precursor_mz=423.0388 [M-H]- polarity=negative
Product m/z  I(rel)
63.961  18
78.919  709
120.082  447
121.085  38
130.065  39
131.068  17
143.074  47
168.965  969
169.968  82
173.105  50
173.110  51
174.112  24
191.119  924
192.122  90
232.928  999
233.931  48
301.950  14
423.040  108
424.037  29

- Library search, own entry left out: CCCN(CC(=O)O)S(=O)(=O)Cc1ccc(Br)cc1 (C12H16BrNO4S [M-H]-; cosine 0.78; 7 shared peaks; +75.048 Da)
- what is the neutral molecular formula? C18H21BrN2O3S
- Key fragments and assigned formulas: 232.928 C7H6BrO2S-; 191.119 C11H15N2O-; 173.110 C11H13N2-; 168.965 C7H6Br-; 143.074 C10H9N-; 130.065 C9H8N-; 120.082 C8H10N-; 78.919 Br-
- Assigned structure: Cc1cccc(C)c1NC(=O)CN(C)S(=O)(=O)Cc1cccc(Br)c1
- Which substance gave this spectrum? N-(2,6-dimethylphenyl)-2-[N-methyl(3-bromophenyl)methanesulfonamido]acetamide
- Instrument: Bruker timsTOF Pro 2
- Which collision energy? stepped 20/40/60 eV
- Collision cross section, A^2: 188.6
